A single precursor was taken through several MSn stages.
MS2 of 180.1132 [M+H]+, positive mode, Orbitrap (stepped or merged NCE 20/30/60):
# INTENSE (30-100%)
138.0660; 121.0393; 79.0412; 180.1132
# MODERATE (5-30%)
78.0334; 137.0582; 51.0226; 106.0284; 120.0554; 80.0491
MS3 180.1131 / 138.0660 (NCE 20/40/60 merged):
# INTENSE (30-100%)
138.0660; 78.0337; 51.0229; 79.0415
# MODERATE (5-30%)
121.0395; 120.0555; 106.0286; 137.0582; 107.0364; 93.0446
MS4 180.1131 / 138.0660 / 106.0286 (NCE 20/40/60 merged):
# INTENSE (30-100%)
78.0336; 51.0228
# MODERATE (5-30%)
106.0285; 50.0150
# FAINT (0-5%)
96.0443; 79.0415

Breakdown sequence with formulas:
C9H14N3O+, minus C3H6 gives C6H8N3O+, minus H4N2 gives C6H4NO+
{"formula": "C9H13N3O", "smiles": "CC(C)NNC(=O)c1ccncc1", "name": "iproniazid"}
